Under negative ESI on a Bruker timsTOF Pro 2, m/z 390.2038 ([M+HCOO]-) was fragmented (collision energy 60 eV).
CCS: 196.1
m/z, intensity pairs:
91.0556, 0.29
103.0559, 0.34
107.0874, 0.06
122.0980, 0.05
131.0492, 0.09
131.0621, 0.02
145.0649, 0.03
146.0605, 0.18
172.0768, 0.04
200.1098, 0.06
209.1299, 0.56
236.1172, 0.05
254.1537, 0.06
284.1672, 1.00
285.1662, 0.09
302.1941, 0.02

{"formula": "C19H27N3O3", "rdbe": "8", "smiles": "C1CCCC12CC(NC(=O)C(Cc1ccccc1)NC(N)=O)CCO2"}
